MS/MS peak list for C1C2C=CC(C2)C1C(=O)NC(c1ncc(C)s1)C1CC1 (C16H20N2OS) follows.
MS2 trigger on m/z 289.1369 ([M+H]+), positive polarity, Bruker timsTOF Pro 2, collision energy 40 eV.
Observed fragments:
intense, 30-100% | 150.038 [C8H8NS+]; 152.054 [C8H10NS+]
moderate, 5-30% | 93.071 [C7H9+]; 112.022 [C5H6NS+]; 137.030 [C7H7NS+]; 154.050
faint, 0-5% | 73.011; 77.039 [C6H5+]; 79.054 [C6H7+]; 91.055 [C7H7+]; 119.074 [C8H9N+]
